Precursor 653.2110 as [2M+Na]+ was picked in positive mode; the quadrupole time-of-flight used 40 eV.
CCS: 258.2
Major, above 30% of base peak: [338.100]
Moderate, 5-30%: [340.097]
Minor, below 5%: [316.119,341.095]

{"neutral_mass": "315.1105", "formula": "C15H19F2NO2S"}
